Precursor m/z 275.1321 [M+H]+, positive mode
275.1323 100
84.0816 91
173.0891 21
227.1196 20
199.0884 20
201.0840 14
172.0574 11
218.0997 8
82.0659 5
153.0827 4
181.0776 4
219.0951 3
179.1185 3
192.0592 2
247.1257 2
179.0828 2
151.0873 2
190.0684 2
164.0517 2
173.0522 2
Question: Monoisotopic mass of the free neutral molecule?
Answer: 274.1241
Question: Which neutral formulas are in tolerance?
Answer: C13H20ClFN2O (0.0 ppm), C14H18N4S (-1.4 ppm), C11H16F2N4O2 (+2.5 ppm), C10H21ClF2N2O2 (-4.2 ppm); 17 CHNOPSFCl formulas within 10 ppm
Question: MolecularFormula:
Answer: C11H16F2N4O2
Question: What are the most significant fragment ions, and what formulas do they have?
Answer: 84.0816 C5H10N+; 82.0659 C5H8N+
Question: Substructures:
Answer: ester, secondary amine, piperidine
Question: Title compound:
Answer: ethyl 5-(difluoromethyl)-1-(piperidin-4-yl)-1H-1,2,3-triazole-4-carboxylate
Question: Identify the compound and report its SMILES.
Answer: CCOC(=O)c1nnn(C2CCNCC2)c1C(F)F
Question: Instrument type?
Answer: Bruker timsTOF Pro 2
Question: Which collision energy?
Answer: 20 eV
Question: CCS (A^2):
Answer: 164.1
